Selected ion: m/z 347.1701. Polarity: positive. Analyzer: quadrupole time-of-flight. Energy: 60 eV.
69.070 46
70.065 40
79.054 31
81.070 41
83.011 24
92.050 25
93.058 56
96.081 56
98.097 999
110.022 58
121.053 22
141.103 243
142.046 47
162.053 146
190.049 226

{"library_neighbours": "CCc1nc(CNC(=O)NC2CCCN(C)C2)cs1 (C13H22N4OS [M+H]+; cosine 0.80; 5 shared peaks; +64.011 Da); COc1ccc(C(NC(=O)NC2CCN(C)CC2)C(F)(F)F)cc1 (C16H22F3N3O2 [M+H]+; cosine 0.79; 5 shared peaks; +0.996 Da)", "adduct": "[M+H]+", "formula": "C15H21F3N4O2", "fragments": "190.049 C8H7F3NO+, 162.053 C7H7F3N+, 142.046 C7H6F2N+, 141.103 C7H13N2O+, 98.097 C6H12N+, 96.081 C6H10N+, 81.070 C6H9+, 69.070 C5H9+", "smiles": "O=C(NCc1ccc(OCC(F)(F)F)nc1)NCC1CCNCC1", "name": "1-[(piperidin-4-yl)methyl]-3-{[6-(2,2,2-trifluoroethoxy)pyridin-3-yl]methyl}urea"}
